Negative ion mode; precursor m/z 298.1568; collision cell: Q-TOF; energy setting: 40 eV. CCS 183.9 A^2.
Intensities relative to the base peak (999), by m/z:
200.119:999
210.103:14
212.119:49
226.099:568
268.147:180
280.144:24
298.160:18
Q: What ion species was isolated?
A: [M-H]-
Q: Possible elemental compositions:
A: C8H23FN7O2P (+2.0 ppm), C17H21N3O2 (+2.3 ppm), C12H22ClN7 (+5.2 ppm), C13H27ClFNO3 (-7.6 ppm); 22 CHNOPSFCl formulas within 10 ppm
Q: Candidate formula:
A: C17H21N3O2
Q: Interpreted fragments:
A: 268.147 C16H18N3O-; 226.099 C13H12N3O-; 212.119 C13H14N3-; 200.119 C12H14N3-
Q: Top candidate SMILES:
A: Cc1cc(C)c(-c2cc(NC(=O)C3CCOC3)n[nH]2)cc1C
